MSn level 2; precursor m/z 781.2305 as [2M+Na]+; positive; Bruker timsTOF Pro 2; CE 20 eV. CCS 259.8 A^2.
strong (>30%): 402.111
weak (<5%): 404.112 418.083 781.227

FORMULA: C17H21N3O5S
PRECURSOR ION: C34H42N6NaO10S2+
